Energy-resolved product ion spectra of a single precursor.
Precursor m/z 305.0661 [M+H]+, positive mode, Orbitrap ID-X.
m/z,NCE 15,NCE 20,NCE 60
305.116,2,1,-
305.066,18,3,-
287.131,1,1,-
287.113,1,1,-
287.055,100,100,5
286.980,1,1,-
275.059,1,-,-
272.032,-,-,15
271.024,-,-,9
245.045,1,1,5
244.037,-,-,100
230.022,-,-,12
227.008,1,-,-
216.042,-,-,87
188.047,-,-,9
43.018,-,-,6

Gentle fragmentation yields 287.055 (C15H11O6+) as the main ion, while stronger fragmentation makes 244.037 (C13H8O5+) the main ion.
1. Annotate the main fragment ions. 287.055 C15H11O6+, 272.032 C14H8O6+, 244.037 C13H8O5+, 230.022 C12H6O5+, 216.042 C12H8O4+
2. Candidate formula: C15H12O7
3. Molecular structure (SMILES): COc1cc2oc3c(c(=O)c2c(C(=O)O)c1O)COC(C)=C3
